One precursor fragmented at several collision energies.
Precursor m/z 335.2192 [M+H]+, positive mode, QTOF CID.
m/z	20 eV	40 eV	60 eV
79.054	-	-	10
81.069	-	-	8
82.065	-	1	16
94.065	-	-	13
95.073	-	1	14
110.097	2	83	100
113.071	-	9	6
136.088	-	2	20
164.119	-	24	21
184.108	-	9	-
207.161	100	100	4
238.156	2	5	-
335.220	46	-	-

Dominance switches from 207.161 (C11H19N4+) to 110.097 (C7H12N+) across the collision energy range.
- Fragmentation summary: 207.161 C11H19N4+, 164.119 C9H14N3+, 136.088 C7H10N3+, 110.097 C7H12N+, 95.073 C6H9N+, 94.065 C6H8N+, 82.065 C5H8N+, 79.054 C6H7+
- Composition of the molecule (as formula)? C16H26N6O2
- Connectivity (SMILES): COCCc1noc(CN2CCCC(Cn3nc(C)nc3C)C2)n1
